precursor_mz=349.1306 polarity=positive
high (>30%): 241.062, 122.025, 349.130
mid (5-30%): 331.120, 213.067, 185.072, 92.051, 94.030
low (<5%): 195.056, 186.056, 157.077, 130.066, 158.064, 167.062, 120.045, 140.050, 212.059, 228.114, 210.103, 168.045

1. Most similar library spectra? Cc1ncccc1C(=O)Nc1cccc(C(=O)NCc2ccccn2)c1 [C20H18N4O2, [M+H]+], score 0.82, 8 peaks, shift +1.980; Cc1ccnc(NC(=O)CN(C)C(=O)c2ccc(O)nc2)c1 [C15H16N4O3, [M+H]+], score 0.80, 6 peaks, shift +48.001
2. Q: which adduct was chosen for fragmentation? [M+H]+
3. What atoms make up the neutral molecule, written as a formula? C19H16N4O3
4. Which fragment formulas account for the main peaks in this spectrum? 331.120 C19H15N4O2+, 241.062 C13H9N2O3+, 213.067 C12H9N2O2+, 185.072 C11H9N2O+, 122.025 C6H4NO2+
5. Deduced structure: O=C(NCc1ccccn1)c1cccc(NC(=O)c2ccc(O)nc2)c1
6. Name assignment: 6-hydroxy-N-(3-{[(pyridin-2-yl)methyl]carbamoyl}phenyl)pyridine-3-carboxamide
7. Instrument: Bruker timsTOF Pro 2
8. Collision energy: 20/40/60 eV combined
9. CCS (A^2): 192.8
